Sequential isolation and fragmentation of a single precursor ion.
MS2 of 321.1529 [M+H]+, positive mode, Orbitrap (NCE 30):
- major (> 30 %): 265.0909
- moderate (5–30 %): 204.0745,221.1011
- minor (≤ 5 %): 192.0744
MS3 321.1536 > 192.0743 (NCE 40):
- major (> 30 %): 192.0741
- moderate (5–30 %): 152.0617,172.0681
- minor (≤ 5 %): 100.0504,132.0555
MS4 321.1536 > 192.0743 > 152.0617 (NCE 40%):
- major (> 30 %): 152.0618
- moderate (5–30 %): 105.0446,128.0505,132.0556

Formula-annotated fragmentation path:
C13H20F3N4O2+ -(C6H11NO2)-> C7H9F3N3+ -(F2H2)-> C7H7FN3+
FORMULA: C13H19F3N4O2
SMILES: CC(C)(C)OC(=O)NCc1nnc2n1CC(C(F)(F)F)CC2
